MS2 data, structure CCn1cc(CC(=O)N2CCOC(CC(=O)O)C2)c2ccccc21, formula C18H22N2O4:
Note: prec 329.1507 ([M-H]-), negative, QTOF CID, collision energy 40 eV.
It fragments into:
mz:
128.0512; 144.0664; 155.0374; 184.0765; 202.0852; 245.1270
Relative intensity:
32; 486; 999; 209; 98; 26
CCS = 186.5
